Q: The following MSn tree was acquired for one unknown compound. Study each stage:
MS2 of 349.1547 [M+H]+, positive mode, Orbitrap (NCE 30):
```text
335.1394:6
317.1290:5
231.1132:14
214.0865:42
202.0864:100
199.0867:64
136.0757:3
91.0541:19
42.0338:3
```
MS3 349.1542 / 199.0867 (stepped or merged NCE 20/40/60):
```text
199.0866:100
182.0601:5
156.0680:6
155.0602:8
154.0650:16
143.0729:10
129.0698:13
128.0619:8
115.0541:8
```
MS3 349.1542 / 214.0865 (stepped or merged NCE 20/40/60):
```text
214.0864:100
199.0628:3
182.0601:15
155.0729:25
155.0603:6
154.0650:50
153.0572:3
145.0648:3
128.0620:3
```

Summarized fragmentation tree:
C21H21N2O3+, minus C9H10O2 gives C12H11N2O+
C21H21N2O3+, minus C8H9NO gives C13H12NO2+
Based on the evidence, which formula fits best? C21H20N2O3
Tentative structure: COC(=O)c1ccc2[nH]c3c(c2c1)CCN(C(=O)Cc1ccccc1)C3
